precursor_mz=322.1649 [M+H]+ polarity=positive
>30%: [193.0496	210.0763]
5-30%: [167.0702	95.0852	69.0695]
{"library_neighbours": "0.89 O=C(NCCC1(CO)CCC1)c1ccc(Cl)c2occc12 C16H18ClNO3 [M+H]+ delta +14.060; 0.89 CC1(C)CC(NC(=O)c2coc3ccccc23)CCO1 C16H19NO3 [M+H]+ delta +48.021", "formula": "C17H23NO5", "fragments": "210.0763 C10H12NO4+; 193.0496 C10H9O4+; 167.0702 C9H11O3+", "smiles": "COc1cc(C(=O)NC2CCOC(C)(C)C2)cc2c1OCCO2", "instrument": "Orbitrap ID-X", "collision_energy": "30% (normalized)"}
